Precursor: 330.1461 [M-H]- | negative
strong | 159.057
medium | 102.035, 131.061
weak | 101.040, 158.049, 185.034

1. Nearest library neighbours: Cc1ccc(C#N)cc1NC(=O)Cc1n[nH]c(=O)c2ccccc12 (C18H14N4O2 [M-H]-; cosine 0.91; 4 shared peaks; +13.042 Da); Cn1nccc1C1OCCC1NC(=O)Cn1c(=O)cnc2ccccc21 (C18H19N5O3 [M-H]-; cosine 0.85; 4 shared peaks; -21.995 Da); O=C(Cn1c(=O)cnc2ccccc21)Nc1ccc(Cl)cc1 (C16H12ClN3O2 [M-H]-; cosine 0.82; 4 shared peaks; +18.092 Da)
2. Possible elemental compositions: C17H21N3O4 (+0.5 ppm), C13H28F2NO2PS (-3.8 ppm), C8H20F3N9S (+5.8 ppm), C16H24F2NO2P (+6.4 ppm), C10H26N3O7P (+7.7 ppm); 44 CHNOPSFCl formulas within 10 ppm
3. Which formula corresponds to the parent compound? C17H21N3O4
4. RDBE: 9
5. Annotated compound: methyl 4-methyl-2-[2-(4-oxo-3,4-dihydrophthalazin-1-yl)acetamido]pentanoate
6. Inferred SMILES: COC(=O)C(CC(C)C)NC(=O)Cc1n[nH]c(=O)c2ccccc12
7. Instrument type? Bruker timsTOF Pro 2
8. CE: 60 eV
9. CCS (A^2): 181.6
